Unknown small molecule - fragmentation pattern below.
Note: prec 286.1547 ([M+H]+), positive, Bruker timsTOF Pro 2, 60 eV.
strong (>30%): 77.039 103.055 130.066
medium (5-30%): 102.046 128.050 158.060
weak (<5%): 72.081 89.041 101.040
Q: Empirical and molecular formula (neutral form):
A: C16H19N3O2
Q: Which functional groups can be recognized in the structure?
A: amide; benzene ring; indole; pyrrolidine
Q: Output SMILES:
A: Cn1ccc2c(C(=O)NCC(=O)N3CCCC3)cccc21
